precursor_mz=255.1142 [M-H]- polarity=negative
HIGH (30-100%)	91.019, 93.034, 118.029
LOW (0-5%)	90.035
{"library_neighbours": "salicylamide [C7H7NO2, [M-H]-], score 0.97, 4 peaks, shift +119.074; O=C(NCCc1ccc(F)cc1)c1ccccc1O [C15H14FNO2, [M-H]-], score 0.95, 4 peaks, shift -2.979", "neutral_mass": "256.1212", "formula": "C15H16N2O2", "smiles": "Cc1ccc(CCNC(=O)c2ccccc2O)cn1", "name": "2-hydroxy-N-[2-(6-methylpyridin-3-yl)ethyl]benzamide", "instrument": "Bruker timsTOF Pro 2", "collision_energy": "60 eV", "ccs": "163.6"}
